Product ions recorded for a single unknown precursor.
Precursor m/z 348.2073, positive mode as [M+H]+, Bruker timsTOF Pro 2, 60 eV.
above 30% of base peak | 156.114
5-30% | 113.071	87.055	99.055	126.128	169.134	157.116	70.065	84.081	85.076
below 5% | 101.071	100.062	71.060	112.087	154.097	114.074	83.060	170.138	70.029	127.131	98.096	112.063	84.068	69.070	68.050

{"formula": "C14H29N5O3S", "smiles": "CNS(=O)(=O)N1CCN(C(=O)NCCN2CCC(C)CC2)CC1"}
